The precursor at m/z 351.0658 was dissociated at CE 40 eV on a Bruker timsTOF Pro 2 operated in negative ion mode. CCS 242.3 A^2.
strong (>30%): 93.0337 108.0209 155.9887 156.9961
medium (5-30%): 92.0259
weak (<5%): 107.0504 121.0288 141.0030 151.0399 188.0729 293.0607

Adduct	[M-H]-
Neutral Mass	352.0729
Precursor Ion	C15H15N2O6S-
Fragments	293.0607 C13H13N2O4S-, 156.9961 C6H5O3S-, 155.9887 C6H4O3S-, 151.0399 C8H7O3-, 93.0337 C6H5O-, 92.0259 C6H4O-
Formula	C15H16N2O6S
Rdbe	9
Groups	carboxylic acid, aniline nitrogen, sulfonamide, benzene ring
Smiles	Cc1noc(C2CC2)c1NS(=O)(=O)c1ccc(OCC(=O)O)cc1
